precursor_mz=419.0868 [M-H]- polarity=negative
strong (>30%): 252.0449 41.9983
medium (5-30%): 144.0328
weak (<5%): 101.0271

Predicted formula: C18H20N4O4S2. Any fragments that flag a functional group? 41.9983 = cyanate. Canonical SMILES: CN(C)S(=O)(=O)c1ccc(-c2nnc(C(=O)NC(CC)c3cccs3)o2)cc1. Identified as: 5-[4-(DIMETHYLSULFAMOYL)PHENYL]-N-[1-(THIOPHEN-2-YL)PROPYL]-1,3,4-OXADIAZOLE-2-CARBOXAMIDE. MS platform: Orbitrap ID-X, MSn scans merged into one pseudo-MS2. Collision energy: NCE 15/20/40/60 merged.
